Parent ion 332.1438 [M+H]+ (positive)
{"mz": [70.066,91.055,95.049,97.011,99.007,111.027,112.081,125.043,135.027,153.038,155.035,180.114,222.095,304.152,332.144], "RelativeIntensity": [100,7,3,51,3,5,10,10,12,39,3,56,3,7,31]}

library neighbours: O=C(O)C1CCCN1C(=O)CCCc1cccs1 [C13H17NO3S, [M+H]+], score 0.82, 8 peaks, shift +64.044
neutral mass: 331.1354
formula: C17H21N3O2S
fragments: 304.152 C16H22N3OS+, 180.114 C9H14N3O+, 153.038 C8H9OS+, 135.027 C8H7S+, 125.043 C7H9S+, 111.027 C6H7S+, 97.011 C5H5S+, 70.066 C4H8N+
diagnostic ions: 70.066 = pyrrolinium (proline/pyrrolidine immonium)
rdbe: 9
name: 1-[2-(5-cyclopropyl-1,2,4-oxadiazol-3-yl)pyrrolidin-1-yl]-4-(thiophen-2-yl)butan-1-one
smiles: O=C(CCCc1cccs1)N1CCCC1c1noc(C2CC2)n1
instrument: Bruker timsTOF Pro 2
collision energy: 20/40/60 eV combined
ccs: 171.8
